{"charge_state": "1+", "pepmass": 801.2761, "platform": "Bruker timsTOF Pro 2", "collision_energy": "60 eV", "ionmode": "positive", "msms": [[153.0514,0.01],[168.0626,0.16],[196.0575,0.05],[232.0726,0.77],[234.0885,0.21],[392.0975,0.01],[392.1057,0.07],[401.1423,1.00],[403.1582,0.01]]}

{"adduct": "[2M+H]+", "formula": "C20H18F2N4O3", "fragments": "401.1423 C20H19F2N4O3+", "smiles": "Cc1c(C(=O)N2CCc3cc(F)c(F)cc3C2)cnc2c1c(=O)n(C)c(=O)n2C"}
